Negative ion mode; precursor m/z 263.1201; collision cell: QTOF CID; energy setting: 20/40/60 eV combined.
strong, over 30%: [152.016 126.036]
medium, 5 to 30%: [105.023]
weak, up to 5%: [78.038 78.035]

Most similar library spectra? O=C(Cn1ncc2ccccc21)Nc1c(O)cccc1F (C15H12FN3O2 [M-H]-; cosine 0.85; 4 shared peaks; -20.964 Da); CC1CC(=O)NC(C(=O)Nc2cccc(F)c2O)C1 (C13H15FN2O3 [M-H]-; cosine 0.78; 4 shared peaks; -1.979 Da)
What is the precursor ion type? [M-H]-
Q: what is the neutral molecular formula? C14H17FN2O2
What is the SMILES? OC1(CNc2nc3c(F)cccc3o2)CCCCC1
